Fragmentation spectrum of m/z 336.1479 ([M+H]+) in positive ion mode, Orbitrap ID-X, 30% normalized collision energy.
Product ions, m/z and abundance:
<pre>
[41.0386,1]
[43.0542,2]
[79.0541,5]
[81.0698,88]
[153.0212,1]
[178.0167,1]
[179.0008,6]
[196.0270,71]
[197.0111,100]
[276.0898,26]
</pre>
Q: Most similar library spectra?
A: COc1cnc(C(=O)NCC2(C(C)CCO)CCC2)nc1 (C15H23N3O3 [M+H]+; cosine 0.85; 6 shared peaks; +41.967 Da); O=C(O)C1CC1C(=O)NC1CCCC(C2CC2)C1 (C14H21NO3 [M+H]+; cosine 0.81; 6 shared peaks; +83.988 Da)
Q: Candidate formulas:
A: C8H24ClFN7O2P (+1.4 ppm), C17H22ClN3O2 (+1.7 ppm), C14H26Cl2F3N (+3.5 ppm), C15H18FN5O3 (+3.7 ppm); 24 CHNOPSFCl formulas within 5 ppm
Q: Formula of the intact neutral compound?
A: C17H22ClN3O2
Q: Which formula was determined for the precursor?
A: C17H23ClN3O2+
Q: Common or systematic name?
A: 7-chloro-N-[4-(propan-2-yloxy)cyclohexyl]imidazo[1,5-a]pyridine-3-carboxamide
Q: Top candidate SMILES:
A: CC(C)OC1CCC(NC(=O)c2ncc3cc(Cl)ccn23)CC1
